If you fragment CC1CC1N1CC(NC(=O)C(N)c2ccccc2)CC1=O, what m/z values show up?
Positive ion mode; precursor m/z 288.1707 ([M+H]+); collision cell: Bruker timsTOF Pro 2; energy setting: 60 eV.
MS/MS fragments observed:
68.050 18 C4H6N+
69.044 3 C3H5N2+
70.067 10 C4H8N+
77.038 22 C6H5+
79.055 49 C6H7+
80.050 9 C5H6N+
81.059 4 C5H7N+
81.070 4 C6H9+
82.065 13 C5H8N+
84.045 12 C4H6NO+
91.055 100 C7H7+
93.057 4 C6H7N+
94.028 8 C5H4NO+
94.066 12 C6H8N+
96.045 9 C5H6NO+
106.065 55 C7H8N+
108.082 7 C7H10N+
110.097 19 C7H12N+
Ion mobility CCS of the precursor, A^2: 171.1
